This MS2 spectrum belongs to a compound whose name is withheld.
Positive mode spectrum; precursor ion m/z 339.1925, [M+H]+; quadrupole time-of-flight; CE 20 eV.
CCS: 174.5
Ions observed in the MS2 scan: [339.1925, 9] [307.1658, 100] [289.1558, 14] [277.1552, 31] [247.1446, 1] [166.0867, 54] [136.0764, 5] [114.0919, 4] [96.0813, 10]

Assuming [M+H]+, what neutral mass results? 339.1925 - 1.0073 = 338.1852 Da.
At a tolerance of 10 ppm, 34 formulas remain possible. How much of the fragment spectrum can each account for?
C10H26N8O3S +1.1 ppm, 73%
C17H26N2O5 +3.1 ppm, 94%
C11H27N6O4P +6.2 ppm, 73%
Formula C17H26N2O5 matches the most product ion signal (+3.1 ppm, 6 rings plus double bonds).
Diagnostic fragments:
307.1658 C16H23N2O4+, loss of methanol (CH4O)
289.1558 C16H21N2O3+, loss of CH6O2
277.1552 C15H21N2O3+, loss of C2H6O2
166.0867 C9H12NO2+, loss of C8H15NO3
136.0764 C8H10NO+, loss of C9H17NO4
114.0919 C6H12NO+, loss of C11H15NO4
96.0813 C6H10N+, loss of C11H17NO5
Note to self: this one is COC1(CO)CCCN(C(=O)C2(c3cc(C)no3)CCOCC2)C1, C17H26N2O5.
